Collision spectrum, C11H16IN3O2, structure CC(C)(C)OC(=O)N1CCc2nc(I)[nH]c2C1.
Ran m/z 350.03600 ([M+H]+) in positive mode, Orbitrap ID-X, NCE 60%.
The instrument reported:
INTENSE: 220.95710 [C5H6IN2+]	249.98361 [C6H9IN3+]
MODERATE: 80.04936 [C5H6N+]	94.05246 [C5H6N2+]	122.07115 [C6H8N3+]	232.95718 [C6H6IN2+]	293.97372 [C7H9IN3O2+]
FAINT: 123.07904 [C6H9N3+]
